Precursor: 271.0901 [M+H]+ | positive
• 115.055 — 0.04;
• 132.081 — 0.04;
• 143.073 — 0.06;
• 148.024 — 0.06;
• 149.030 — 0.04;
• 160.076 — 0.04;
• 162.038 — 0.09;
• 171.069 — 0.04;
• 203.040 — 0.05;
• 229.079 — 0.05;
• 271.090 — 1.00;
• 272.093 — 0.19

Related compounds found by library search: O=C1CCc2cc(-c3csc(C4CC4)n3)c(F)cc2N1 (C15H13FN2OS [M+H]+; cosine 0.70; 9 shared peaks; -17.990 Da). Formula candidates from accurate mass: C15H14N2OS (+0.5 ppm), C14H16ClFO2 (+2.0 ppm), C12H15FN2O2S (-3.7 ppm), C9H17Cl2FN4 (+5.2 ppm), C11H14N2O6 (-8.7 ppm); 29 CHNOPSFCl formulas within 10 ppm. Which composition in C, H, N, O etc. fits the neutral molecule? C15H14N2OS. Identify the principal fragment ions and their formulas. 229.079 C13H13N2S+; 115.055 C9H7+. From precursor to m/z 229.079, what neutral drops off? C2H2O. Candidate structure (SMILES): O=C1CCc2cc(-c3csc(C4CC4)n3)ccc2N1. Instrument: Bruker timsTOF Pro 2. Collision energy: 20/40/60 eV combined. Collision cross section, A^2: 167.0.
